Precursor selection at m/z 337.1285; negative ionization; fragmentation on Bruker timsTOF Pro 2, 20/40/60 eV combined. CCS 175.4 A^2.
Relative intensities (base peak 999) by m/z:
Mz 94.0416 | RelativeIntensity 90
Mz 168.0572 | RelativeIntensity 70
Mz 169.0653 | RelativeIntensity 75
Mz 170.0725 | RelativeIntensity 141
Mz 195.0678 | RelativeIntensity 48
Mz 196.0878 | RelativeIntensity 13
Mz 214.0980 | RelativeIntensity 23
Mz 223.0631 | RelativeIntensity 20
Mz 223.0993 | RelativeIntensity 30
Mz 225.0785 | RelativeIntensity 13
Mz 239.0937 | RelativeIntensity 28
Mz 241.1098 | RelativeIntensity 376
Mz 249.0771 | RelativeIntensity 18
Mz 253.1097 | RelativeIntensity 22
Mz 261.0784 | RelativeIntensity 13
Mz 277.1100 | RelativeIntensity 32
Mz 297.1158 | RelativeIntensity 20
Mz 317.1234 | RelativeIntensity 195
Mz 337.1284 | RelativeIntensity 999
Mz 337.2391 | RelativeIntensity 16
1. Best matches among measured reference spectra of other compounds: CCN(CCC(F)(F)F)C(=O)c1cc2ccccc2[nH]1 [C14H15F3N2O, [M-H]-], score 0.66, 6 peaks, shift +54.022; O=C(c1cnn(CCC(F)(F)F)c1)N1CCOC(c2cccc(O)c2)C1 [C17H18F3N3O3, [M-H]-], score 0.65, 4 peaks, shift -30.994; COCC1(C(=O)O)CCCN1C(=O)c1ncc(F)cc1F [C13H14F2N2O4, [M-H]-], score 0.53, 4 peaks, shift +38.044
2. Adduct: [M-H]-
3. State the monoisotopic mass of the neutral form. 338.1354
4. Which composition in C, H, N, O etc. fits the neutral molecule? C16H17F3N4O
5. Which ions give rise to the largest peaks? 317.1234 C16H15F2N4O-; 241.1098 C13H13N4O-; 170.0725 C10H8N3-
6. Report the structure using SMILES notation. CCN(CCC(F)(F)F)C(=O)c1cccc(Nc2cnccn2)c1
7. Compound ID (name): N-ethyl-3-[(pyrazin-2-yl)amino]-N-(3,3,3-trifluoropropyl)benzamide
